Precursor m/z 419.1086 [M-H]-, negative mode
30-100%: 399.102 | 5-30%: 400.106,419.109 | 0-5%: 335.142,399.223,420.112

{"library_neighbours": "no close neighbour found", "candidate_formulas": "C20H21FN2O5S (+0.8 ppm), C18H23F3N2O2S2 (+1.4 ppm), C17H22F2N2O6S (-1.9 ppm), C10H20ClF3N10OS (-5.7 ppm), C17H22F6O3S (-8.4 ppm); 236 CHNOPSFCl formulas within 10 ppm", "formula": "C20H21FN2O5S", "smiles": "COC(=O)c1ccc(F)c(NC(=O)c2cccc(S(=O)(=O)NC3CCCC3)c2)c1", "instrument": "Bruker timsTOF Pro 2", "collision_energy": "20 eV", "ccs": "203.0"}
